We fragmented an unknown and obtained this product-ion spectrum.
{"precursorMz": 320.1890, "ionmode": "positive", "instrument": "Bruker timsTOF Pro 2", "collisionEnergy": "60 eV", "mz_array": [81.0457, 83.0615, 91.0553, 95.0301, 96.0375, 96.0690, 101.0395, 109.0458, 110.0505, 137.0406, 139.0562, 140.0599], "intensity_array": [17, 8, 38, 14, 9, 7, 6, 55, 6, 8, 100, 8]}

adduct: [M+H]+
neutral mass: 319.1808
precursor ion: C16H23FN5O+
fragments: 139.0562 C8H8FO+; 137.0406 C8H6FO+; 109.0458 C7H6F+; 96.0375 C6H5F+; 95.0301 C6H4F+; 83.0615 C4H7N2+
diagnostic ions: 109.0458 = fluorobenzyl
formula: C16H22FN5O
rdbe: 8
groups: alcohol, tertiary amine, benzene ring, pyrrolidine, aryl fluoride
name: (3-{[(3R,4S)-3-(dimethylamino)-4-(1H-1,2,3-triazol-1-yl)pyrrolidin-1-yl]methyl}-4-fluorophenyl)methanol
smiles: CN(C)C1CN(Cc2cc(CO)ccc2F)CC1n1ccnn1
